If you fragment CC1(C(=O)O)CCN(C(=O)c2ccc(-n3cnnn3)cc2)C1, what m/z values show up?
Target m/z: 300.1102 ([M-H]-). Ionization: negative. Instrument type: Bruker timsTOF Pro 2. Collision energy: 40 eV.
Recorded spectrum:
strong (30-100%): 116.038, 117.046, 128.072 [C6H10NO2-], 172.052 | medium (5-30%): 142.041, 145.041, 146.049, 160.050
